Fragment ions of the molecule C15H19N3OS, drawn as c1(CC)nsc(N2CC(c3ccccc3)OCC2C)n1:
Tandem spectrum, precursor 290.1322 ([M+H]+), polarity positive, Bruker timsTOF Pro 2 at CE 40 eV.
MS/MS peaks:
73.0117:5% 88.0222:39% 91.0550:44% 115.0331:26% 117.0580:22% 118.0660:100% 123.0268:15% 128.0504:14% 130.0663:7% 135.0275:43% 144.0691:54% 148.0226:6% 150.0380:23% 160.0225:7% 170.0754:20% 176.0412:16% 177.0485:15% 203.0644:6% 231.0831:7% 232.0913:44%
